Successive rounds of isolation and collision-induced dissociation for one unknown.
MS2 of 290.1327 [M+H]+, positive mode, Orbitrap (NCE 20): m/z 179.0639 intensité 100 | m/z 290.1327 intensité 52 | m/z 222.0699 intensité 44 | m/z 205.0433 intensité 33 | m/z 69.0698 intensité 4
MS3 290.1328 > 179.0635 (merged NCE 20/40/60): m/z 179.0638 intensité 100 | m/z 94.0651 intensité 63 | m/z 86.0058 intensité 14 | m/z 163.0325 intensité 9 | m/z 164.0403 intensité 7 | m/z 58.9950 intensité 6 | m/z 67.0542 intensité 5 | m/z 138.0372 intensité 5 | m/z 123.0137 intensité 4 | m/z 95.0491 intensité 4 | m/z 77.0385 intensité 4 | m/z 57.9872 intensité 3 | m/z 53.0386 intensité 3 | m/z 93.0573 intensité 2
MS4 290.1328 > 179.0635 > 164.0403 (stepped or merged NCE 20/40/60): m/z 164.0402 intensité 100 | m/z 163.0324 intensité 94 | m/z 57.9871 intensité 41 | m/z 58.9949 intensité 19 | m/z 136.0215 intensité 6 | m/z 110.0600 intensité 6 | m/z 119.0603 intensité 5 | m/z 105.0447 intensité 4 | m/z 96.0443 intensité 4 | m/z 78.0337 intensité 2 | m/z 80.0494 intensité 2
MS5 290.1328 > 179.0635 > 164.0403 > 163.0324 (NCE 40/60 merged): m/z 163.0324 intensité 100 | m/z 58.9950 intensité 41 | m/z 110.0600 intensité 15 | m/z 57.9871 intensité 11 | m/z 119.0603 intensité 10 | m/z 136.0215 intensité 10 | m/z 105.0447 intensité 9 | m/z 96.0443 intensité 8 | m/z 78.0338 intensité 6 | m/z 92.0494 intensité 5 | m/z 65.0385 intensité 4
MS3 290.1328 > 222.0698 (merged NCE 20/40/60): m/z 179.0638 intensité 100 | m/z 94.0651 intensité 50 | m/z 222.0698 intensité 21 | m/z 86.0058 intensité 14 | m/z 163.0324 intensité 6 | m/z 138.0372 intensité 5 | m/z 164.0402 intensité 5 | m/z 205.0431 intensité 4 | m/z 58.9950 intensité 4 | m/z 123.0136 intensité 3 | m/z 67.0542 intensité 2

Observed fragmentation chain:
C15H20N3OS+ -(C6H9NO)-> C9H11N2S+ -(CH3)-> C8H8N2S+ -(H)-> C8H7N2S+
C15H20N3OS+ -(C5H8)-> C10H12N3OS+
1. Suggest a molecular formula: C15H19N3OS
2. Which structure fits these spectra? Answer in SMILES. Cc1cc(C(=O)NC2(C)CCC2)c(C)n1-c1nccs1
